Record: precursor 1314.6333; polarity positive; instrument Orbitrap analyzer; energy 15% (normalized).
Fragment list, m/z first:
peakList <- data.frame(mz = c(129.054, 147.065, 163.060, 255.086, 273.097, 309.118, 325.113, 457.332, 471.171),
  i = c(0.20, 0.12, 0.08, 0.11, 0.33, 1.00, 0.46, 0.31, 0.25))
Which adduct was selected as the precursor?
[M+NH4]+
What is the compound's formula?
C60H96O30
What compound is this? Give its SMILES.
CC1OC(OC2C(CO)OC(OCC3OC(OC(=O)C45CCC(C)(C)CC4C4=CCC6C7(C)CC(O)C(OC8OC(CO)C(O)C(O)C8O)C(C)(C(=O)O)C7CCC6(C)C4(C)CC5)C(OC4OC(CO)C(O)C(O)C4O)C(O)C3O)C(O)C2O)C(O)C(O)C1O
